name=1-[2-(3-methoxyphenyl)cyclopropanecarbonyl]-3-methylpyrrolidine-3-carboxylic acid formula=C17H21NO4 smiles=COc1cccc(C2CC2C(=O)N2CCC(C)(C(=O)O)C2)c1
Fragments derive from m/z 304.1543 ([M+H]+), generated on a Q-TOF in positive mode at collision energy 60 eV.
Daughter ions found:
strong (>30%): 91.054 [C7H7+] 115.055 [C9H7+] 131.050 [C9H7O+] 132.057 [C9H8O+] 160.053 [C10H8O2+]
medium (5-30%): 84.081 [C5H10N+] 103.055 [C8H7+] 104.062 [C8H8+] 127.054 [C10H7+] 128.062 [C10H8+] 142.042 [C10H6O+] 144.057 [C10H8O+]
